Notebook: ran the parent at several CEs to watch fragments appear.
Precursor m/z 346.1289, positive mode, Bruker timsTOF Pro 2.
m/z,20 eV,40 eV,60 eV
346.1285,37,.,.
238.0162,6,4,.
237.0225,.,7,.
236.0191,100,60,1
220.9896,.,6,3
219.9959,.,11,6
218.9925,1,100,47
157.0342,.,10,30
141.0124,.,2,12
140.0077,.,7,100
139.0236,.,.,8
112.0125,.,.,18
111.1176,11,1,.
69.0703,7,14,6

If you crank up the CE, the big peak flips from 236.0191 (C8H8F2NO3S+) to 140.0077 (C7H2F2O+).
adduct: [M+H]+
fragments: 236.0191 C8H8F2NO3S+; 218.9925 C8H5F2O3S+; 140.0077 C7H2F2O+; 112.0125 C6H2F2+; 111.1176 C8H15+; 69.0703 C5H9+
formula: C16H21F2NO3S
smiles: CS(=O)(=O)c1ccc(F)c(C(=O)NC2CCCCCCC2)c1F
